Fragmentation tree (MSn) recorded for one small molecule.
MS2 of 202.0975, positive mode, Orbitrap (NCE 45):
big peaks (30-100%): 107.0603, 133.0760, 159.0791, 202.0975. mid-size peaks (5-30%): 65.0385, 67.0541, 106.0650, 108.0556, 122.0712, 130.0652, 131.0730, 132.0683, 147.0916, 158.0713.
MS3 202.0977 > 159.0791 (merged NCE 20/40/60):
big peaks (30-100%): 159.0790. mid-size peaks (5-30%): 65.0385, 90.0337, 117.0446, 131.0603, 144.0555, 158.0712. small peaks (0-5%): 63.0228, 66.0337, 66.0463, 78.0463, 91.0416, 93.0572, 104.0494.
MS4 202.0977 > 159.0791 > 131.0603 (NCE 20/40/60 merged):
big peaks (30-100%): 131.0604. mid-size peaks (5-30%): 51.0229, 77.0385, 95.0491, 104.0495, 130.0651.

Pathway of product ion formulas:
C11H12N3O+ -(C2H3O)-> C9H9N3+ -(CH2N)-> C8H7N2+
- Which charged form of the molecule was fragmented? [M+H-H2O]+
- Candidate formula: C11H13N3O2
- Give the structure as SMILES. Cc1cc(C(=O)O)c(C)n1-c1ccn(C)n1
